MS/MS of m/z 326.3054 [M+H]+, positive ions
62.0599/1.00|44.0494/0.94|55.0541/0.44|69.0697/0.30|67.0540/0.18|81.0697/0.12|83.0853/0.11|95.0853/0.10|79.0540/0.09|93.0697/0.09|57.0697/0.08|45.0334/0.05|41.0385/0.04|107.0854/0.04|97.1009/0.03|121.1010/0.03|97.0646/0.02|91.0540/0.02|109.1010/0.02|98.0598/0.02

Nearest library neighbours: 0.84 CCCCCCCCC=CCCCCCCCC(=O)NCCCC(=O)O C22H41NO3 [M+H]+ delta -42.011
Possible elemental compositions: C20H39NO2 (+0.1 ppm)
Best-fit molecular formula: C20H39NO2
Count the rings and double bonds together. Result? 2
What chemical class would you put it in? Amines
Identify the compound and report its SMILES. CCCCCCCCC=CCCCCCCCC(=O)NCCO
Name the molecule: n-oleoylethanolamine
Which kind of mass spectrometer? Orbitrap ID-X
Collision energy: 60% (normalized)
